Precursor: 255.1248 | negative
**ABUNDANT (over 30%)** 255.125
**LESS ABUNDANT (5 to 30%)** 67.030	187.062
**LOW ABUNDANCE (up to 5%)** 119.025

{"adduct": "[M-H]-", "formula": "C14H16N4O", "smiles": "c1cc(C(=O)Nc2ccncc2)n(C2CCCC2)n1", "instrument": "Orbitrap ID-X", "collision_energy": "NCE 20%"}
